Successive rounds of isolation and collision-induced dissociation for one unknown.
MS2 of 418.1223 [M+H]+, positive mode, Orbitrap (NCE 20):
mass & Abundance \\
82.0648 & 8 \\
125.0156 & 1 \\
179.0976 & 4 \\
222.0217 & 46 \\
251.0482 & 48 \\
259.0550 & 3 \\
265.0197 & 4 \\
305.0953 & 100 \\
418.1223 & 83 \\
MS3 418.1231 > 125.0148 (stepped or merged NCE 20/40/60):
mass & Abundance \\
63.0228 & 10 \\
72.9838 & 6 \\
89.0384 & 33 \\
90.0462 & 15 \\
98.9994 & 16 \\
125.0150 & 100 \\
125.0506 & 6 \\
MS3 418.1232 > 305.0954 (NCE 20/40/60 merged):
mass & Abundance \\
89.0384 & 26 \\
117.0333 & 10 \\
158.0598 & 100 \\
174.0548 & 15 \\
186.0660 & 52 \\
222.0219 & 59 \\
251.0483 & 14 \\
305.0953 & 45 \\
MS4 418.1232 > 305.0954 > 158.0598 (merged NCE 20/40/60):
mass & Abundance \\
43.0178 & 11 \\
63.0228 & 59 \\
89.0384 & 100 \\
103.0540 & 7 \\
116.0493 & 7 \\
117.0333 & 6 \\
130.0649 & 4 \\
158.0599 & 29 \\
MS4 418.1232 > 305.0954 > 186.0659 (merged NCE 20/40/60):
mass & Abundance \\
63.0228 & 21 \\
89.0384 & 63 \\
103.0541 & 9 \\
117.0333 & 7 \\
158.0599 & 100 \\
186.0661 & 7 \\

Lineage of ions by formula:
C20H21FN3O4S+ -(C5H4FNO)-> C15H17N2O3S+ -(C5H9NO2S)-> C10H8NO+
formula	C20H20FN3O4S
smiles	Cc1nc(-c2ccc(S(=O)(=O)N3CCC(COc4ccc(F)cn4)C3)cc2)co1
